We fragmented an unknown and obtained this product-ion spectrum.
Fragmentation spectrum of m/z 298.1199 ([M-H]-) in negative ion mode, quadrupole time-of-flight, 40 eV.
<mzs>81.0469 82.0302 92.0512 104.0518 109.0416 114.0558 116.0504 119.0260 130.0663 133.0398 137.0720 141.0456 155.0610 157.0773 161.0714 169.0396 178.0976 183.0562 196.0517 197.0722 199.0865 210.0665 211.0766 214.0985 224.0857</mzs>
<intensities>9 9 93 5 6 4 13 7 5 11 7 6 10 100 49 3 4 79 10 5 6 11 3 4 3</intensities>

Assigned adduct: [M-H]-. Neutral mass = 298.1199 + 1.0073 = 299.1272 Da.
Formula: C16H17N3O3, +0.6 ppm, RDBE 10 (one of 32 candidates at 10 ppm).
Annotated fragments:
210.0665 C12H8N3O-, loss of C4H8O2
196.0517 C11H6N3O-, loss of C5H10O2
183.0562 C11H7N2O-, loss of C5H9NO2
161.0714 C9H9N2O-, loss of C7H7NO2
157.0773 C10H9N2-, loss of C6H7NO3
155.0610 C10H7N2-, loss of C6H9NO3
82.0302 C4H4NO-, loss of C12H12N2O2
Fragmentation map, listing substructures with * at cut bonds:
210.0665 *CN(*)C(=O)c1cnn(-c2ccccc2)c1C
196.0517 *N(*)C(=O)c1cnn(-c2ccccc2)c1C
183.0562 *C(=O)c1cnn(-c2ccccc2)c1C
157.0773 *c1cnn(-c2ccccc2)c1C
The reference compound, Cc1c(C(=O)N(CC(=O)O)C2CC2)cnn1-c1ccccc1, has the formula C16H17N3O3.
